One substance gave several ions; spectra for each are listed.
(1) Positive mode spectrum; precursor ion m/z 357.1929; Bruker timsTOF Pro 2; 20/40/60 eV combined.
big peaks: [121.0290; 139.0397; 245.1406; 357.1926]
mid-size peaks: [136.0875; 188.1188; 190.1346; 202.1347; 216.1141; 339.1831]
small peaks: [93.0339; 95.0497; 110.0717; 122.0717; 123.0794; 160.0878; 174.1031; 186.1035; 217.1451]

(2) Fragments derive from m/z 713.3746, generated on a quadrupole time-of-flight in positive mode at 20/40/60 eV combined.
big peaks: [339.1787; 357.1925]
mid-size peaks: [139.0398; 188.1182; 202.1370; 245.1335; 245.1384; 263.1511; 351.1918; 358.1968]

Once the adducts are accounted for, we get 356.1856 from 357.1929 as [M+H]+, 356.1837 from 713.3746 as [2M+H]+.
formula	C19H24N4O3
fragments	from the [2M+H]+ precursor, 357.1925 C19H25N4O3+, 263.1511 C13H19N4O2+, 188.1182 C11H14N3+, 139.0398 C7H7O3+
smiles	Cc1oc(C(=O)N2CC(c3nc(C4CC4)n[nH]3)C(C3CC3)C2)cc1CO
